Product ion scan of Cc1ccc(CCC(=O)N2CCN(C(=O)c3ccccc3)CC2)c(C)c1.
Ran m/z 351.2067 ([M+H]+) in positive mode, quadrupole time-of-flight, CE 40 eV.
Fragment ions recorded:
strong (>30%): 105.034 [C7H5O+] 119.086 [C9H11+]
medium (5-30%): 77.039 [C6H5+] 191.119 [C11H15N2O+] 133.102 [C10H13+]
weak (<5%): 148.076 [C9H10NO+] 91.055 [C7H7+]
